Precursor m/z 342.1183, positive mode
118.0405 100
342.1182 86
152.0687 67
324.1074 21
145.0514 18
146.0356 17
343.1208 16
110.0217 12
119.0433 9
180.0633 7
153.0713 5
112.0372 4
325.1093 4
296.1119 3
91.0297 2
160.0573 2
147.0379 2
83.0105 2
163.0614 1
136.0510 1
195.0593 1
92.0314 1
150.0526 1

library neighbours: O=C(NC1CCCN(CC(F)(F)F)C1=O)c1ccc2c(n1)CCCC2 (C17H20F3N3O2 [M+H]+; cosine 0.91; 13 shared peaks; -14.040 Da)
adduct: [M+H]+
neutral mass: 341.1100
formula: C14H14F3N5O2
fragments: 324.1074 C14H13F3N5O+, 152.0687 C6H9F3N+, 118.0405 C6H4N3+
smiles: O=C(NC1CCCN(CC(F)(F)F)C1=O)c1ccc2nc[nH]c2n1
instrument: Bruker timsTOF Pro 2
collision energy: stepped 20/40/60 eV
ccs: 174.9
